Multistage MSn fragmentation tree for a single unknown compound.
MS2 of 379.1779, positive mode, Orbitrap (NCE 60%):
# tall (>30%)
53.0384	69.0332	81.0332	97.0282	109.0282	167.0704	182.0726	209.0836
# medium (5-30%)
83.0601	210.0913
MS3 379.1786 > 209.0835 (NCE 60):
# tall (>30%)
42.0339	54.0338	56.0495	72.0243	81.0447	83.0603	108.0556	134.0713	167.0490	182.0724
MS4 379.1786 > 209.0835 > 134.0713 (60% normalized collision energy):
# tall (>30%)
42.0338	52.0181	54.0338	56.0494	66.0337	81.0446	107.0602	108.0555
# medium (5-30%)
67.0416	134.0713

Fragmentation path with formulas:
C18H24FN4O4+ -(C9H14O3)-> C9H10FN4O+ -(C2H2FNO)-> C7H8N3+
Precursor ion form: [M+H]+. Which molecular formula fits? C18H23FN4O4. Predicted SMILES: Cc1nc(N2CCN(C(=O)c3ccc(COC(C)C)o3)CC2)[nH]c(=O)c1F. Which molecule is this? 5-fluoro-6-methyl-2-(4-{5-[(propan-2-yloxy)methyl]furan-2-carbonyl}piperazin-1-yl)-3,4-dihydropyrimidin-4-one.
